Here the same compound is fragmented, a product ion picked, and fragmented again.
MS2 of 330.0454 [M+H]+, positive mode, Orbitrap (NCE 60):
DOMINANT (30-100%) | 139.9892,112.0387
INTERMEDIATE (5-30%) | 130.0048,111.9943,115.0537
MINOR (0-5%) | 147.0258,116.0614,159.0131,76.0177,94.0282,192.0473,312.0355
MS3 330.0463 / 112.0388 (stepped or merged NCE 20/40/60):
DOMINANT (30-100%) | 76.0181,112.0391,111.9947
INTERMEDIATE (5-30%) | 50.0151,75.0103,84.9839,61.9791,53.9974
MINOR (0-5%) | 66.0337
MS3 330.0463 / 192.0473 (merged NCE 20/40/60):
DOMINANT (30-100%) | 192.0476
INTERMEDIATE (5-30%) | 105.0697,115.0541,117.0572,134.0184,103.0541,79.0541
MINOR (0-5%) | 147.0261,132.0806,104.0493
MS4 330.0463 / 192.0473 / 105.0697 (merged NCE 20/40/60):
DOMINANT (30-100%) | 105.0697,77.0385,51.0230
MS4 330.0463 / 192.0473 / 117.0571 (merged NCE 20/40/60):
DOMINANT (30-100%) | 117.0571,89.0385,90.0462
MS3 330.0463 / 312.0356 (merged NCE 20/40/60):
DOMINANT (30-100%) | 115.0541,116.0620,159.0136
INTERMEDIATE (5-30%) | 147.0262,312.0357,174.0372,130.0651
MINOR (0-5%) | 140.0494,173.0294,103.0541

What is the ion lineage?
C16H13ClN3OS+, minus H2O gives C16H11ClN3S+
- Which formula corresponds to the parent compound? C16H12ClN3OS
- SMILES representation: Cc1sc(NC(=O)c2cccnc2Cl)nc1-c1ccccc1
